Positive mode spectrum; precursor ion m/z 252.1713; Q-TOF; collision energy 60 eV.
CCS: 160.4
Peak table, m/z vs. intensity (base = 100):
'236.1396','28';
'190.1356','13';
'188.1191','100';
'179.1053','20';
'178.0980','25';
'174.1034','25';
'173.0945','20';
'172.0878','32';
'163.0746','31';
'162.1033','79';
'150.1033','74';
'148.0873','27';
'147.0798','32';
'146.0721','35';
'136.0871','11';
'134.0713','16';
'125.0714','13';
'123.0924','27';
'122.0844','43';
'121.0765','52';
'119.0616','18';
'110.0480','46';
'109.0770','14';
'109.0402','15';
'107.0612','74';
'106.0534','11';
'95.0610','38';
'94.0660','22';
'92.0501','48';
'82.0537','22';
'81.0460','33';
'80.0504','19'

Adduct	[M+H]+
Formula	C13H21N3O2
Smiles	COC1CN(c2ccnc(C(C)C)n2)CC1OC
